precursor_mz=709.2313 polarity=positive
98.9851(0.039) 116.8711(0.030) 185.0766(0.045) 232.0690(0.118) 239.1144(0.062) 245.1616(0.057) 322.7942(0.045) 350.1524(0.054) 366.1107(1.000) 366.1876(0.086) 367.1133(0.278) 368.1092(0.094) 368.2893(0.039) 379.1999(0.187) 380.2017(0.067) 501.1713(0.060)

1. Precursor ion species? [2M+Na]+
2. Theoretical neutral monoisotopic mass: 343.1202
3. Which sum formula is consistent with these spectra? C14H21N3O5S
4. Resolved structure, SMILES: CCOC(=O)c1cn[nH]c1S(=O)(=O)N1CCC2CCC(O)C1C2
5. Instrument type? Bruker timsTOF Pro 2
6. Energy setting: 60 eV
7. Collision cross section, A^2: 258.8
